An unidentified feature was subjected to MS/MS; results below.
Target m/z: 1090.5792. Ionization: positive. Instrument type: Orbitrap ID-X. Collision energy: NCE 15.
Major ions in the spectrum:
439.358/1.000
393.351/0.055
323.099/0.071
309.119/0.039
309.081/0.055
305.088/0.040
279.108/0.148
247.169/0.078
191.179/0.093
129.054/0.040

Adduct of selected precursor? [M+NH4]+. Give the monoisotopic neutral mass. 1072.5454. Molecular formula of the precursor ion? C53H88NO22+. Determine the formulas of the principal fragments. 305.088 C12H17O9+, 279.108 C11H19O8+, 129.054 C6H9O3+. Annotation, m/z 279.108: C11H19O8+. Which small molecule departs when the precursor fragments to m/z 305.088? C41H71NO13. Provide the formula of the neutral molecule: C53H84O22. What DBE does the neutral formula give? 12. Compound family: Terpene glycosides. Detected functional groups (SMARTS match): carboxylic acid, ester, alcohol, glycoside. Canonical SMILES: CC1OC(OC2C(O)COC(OC3C(OC4CCC5(C)C(CCC6(C)C5CC=C5C7CC(C)(C)CCC7(C(=O)OC7OC(CO)C(O)C(O)C7O)CCC56C)C4(C)C)OC(C(=O)O)C(O)C3O)C2O)C(O)C(O)C1O.
